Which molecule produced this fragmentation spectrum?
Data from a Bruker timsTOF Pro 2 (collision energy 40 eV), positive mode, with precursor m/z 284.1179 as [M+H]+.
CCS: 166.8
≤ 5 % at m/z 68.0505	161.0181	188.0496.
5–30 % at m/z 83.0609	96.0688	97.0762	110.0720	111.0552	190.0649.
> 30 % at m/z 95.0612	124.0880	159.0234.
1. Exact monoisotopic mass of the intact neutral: 283.1103
2. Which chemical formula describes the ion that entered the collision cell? C11H18N5O2S+
3. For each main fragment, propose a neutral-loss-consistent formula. 159.0234 C5H7N2O2S+; 124.0880 C6H10N3+; 110.0720 C5H8N3+; 96.0688 C5H8N2+; 95.0612 C5H7N2+
4. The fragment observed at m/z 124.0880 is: C6H10N3+
5. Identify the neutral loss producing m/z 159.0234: C6H11N3
6. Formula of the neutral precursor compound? C11H17N5O2S
7. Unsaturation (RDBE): 6
8. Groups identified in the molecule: sulfonamide, pyrazole
9. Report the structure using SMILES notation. Cc1n[nH]c(C)c1S(=O)(=O)N(C)Cc1cnn(C)c1
